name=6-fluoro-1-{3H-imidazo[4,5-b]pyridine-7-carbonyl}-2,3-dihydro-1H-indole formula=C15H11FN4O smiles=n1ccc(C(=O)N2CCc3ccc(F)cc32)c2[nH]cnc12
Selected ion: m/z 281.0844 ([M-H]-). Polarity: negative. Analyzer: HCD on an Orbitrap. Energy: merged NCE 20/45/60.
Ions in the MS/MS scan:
281.0844 100
134.0406 3
118.0407 62
117.0328 5
91.0296 4
41.9981 7
